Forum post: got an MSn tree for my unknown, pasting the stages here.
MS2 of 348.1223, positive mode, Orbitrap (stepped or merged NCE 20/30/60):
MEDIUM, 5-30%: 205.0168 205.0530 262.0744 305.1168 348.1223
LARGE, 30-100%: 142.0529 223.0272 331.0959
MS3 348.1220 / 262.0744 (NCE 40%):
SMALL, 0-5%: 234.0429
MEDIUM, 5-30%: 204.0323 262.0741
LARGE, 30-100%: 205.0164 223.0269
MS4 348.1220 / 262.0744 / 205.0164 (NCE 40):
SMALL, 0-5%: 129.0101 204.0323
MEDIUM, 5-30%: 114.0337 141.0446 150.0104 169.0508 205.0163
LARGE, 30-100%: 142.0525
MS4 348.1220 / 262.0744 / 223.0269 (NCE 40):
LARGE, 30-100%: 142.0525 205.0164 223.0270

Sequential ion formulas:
C16H19ClN5O2+, minus C3H6N2O gives C13H13ClN3O+, minus C3H7N gives C10H6ClN2O+
{"adduct": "[M+H]+", "formula": "C16H18ClN5O2", "name": "4-[1-(4-chlorophenyl)-1H-pyrazole-3-carbonyl]-1,4-diazepane-1-carboxamide", "smiles": "NC(=O)N1CCCN(C(=O)c2ccn(-c3ccc(Cl)cc3)n2)CC1"}
